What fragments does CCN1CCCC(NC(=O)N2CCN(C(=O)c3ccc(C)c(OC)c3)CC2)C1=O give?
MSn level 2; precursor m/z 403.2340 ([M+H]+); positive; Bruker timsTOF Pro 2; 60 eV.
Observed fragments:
70.065 10
77.039 10
91.054 45
93.070 3
98.060 3
98.097 47
106.042 5
121.065 42
125.108 3
126.092 7
141.103 11
149.060 100
169.098 35
